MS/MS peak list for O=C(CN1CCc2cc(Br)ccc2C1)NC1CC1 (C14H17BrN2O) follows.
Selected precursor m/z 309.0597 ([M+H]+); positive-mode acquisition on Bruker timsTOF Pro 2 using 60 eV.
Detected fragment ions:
| m/z | rel. int. |
|---|---|
| 224.007 | 19 |
| 221.993 | 5 |
| 207.977 | 2 |
| 196.998 | 3 |
| 182.981 | 18 |
| 144.081 | 73 |
| 143.073 | 7 |
| 130.066 | 20 |
| 118.078 | 58 |
| 116.063 | 100 |
| 115.055 | 35 |
| 104.062 | 10 |
| 103.055 | 7 |
| 91.054 | 5 |
| 78.048 | 2 |
Ion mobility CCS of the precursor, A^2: 167.1
